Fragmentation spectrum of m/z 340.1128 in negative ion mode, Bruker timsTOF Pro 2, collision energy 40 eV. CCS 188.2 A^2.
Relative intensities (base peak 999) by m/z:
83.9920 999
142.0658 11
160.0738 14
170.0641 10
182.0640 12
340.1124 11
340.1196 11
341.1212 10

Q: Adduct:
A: [M-H]-
Q: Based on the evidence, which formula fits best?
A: C18H19N3O2S
Q: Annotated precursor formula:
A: C18H18N3O2S-
Q: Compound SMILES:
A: c1(N2CCCC2=O)cccc(C(=O)NC(c2nccs2)C2CC2)c1
